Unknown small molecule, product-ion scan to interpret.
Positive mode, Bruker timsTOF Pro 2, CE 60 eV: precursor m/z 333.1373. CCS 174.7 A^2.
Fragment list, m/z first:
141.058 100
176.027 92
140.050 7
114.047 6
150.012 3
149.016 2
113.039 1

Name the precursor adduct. [M+H]+. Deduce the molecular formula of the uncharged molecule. C18H21ClN2O2. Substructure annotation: carboxylic acid; tertiary amine; benzene ring; pyridine; aryl chloride. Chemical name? 2-{1-[(5-chloroquinolin-8-yl)methyl]azepan-4-yl}acetic acid. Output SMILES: O=C(O)CC1CCCN(Cc2ccc(Cl)c3cccnc23)CC1.
